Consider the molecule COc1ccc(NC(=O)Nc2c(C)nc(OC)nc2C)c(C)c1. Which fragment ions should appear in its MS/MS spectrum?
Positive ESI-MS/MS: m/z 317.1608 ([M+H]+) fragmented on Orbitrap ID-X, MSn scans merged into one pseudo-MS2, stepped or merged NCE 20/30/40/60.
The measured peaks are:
42.0338=31
53.0385=25
56.0494=128
67.0290=37
94.0650=39
109.0759=54
121.0395=53
137.0708=56
152.0816=39
154.0973=38
180.0766=999
317.1607=286
